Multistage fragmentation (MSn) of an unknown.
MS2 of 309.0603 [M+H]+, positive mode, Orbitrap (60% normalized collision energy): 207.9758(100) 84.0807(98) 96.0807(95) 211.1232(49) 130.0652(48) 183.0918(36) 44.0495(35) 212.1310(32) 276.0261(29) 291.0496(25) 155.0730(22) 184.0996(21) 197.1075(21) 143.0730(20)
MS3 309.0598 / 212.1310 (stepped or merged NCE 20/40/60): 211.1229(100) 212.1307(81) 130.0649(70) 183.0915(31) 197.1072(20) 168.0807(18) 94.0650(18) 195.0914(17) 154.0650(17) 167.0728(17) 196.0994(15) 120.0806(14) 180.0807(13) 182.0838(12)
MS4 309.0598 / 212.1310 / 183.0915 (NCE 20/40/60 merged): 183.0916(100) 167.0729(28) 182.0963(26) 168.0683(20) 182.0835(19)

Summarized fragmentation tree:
C14H18BrN2O+, minus BrH2O gives C14H16N2+, minus C2H5 gives C12H11N2+
Q: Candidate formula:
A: C14H17BrN2O
Q: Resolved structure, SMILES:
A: CN1CCCC1C(O)c1c[nH]c2ccc(Br)cc12
